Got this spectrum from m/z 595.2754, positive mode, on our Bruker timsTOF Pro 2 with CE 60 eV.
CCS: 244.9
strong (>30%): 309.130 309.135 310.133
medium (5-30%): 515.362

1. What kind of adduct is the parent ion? [2M+Na]+
2. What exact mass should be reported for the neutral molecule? 286.1430
3. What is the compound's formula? C15H18N4O2
